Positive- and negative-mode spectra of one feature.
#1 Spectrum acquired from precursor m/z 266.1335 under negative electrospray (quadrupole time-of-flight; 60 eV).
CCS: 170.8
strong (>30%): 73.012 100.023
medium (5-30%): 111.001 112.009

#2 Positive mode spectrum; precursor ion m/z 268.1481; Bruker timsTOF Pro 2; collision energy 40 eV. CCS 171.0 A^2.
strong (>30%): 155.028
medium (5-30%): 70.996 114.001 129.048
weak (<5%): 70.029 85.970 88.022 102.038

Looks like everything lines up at 267.1408 from 266.1335 as [M-H]-, 267.1408 from 268.1481 as [M+H]+ neutral.
{"formula": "C13H21N3OS", "fragments": "from the [M-H]- precursor, 112.009 C4H4N2S-; 111.001 C4H3N2S-; 100.023 C4H6NS-", "smiles": "C1CCCC1(C)CNC(=O)Nc1sc(C)nc1C", "name": "3-(2,4-dimethyl-1,3-thiazol-5-yl)-1-[(1-methylcyclopentyl)methyl]urea"}
